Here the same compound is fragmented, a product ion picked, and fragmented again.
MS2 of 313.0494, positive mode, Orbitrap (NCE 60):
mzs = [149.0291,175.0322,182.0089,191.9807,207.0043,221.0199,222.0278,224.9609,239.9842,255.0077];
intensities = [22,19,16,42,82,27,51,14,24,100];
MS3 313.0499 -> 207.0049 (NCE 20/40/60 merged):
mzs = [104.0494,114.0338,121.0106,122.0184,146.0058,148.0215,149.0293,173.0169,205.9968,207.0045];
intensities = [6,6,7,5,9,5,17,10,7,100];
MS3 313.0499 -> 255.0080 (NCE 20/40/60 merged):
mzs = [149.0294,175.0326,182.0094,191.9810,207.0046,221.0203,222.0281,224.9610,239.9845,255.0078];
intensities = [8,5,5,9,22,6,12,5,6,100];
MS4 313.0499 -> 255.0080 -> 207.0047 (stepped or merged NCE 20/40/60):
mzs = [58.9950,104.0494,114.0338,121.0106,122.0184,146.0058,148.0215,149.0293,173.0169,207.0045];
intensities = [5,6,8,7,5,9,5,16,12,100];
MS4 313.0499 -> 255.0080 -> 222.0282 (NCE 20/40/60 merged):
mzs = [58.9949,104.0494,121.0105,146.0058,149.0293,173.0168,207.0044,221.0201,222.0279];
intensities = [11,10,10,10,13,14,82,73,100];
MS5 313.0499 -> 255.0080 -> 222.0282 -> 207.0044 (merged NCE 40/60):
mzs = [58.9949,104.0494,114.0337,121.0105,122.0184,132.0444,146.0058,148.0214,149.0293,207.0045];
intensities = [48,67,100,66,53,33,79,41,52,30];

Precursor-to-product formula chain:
C13H17N2OS3+ -(C4H10OS)-> C9H7N2S2+
C13H17N2OS3+ -(C3H6O)-> C10H11N2S3+ -(CH4S)-> C9H7N2S2+
C13H17N2OS3+ -(C3H6O)-> C10H11N2S3+ -(HS)-> C10H10N2S2+ -(CH3)-> C9H7N2S2+
{"adduct": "[M+H]+", "formula": "C13H16N2OS3", "smiles": "CSc1nc(SC)c2c3c(sc2n1)COC(C)(C)C3"}
